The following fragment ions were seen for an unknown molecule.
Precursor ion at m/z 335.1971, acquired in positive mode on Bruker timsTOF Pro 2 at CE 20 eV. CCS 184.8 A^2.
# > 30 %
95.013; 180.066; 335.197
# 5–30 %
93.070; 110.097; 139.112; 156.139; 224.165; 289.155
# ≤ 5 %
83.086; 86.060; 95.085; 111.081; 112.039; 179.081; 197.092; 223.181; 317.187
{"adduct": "[M+H]+", "precursor_ion": "C18H27N2O4+", "formula": "C18H26N2O4", "rdbe": "7", "smiles": "CCOC1CC(NC(=O)CCCNC(=O)c2ccco2)C12CCC2"}
